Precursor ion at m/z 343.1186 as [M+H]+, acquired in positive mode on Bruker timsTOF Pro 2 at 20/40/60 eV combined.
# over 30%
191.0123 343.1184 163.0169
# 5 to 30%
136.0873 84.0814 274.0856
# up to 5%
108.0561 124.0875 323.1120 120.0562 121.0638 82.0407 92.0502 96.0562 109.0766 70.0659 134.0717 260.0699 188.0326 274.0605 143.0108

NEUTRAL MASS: 342.1104
PRECURSOR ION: C15H15F4N4O+
FRAGMENTS: 274.0856 C13H12F4NO+; 191.0123 C8H3F4O+; 163.0169 C7H3F4+; 136.0873 C7H10N3+; 84.0814 C5H10N+
DIAGNOSTIC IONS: 84.0814 = tetrahydropyridinium (piperidine type)
FORMULA: C15H14F4N4O
RDBE: 9
GROUPS: amide; benzene ring; piperidine; trifluoromethyl; aryl fluoride
SMILES: C1CCN(C(=O)c2cc(C(F)(F)F)ccc2F)C(c2nc[nH]n2)C1
